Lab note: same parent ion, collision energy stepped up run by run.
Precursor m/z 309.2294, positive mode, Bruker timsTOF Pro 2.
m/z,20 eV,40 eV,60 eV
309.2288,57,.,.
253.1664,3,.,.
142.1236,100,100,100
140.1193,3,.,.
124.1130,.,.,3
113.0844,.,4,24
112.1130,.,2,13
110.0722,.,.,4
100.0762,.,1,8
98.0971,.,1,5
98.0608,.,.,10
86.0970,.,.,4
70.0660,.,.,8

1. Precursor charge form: [M+H]+
2. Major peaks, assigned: 142.1236 C8H16NO+; 112.1130 C7H14N+; 98.0608 C5H8NO+
3. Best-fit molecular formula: C16H28N4O2
4. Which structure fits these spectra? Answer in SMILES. CCC1CN(C(C)C(=O)Nc2ccnn2C(C)CC)CCO1
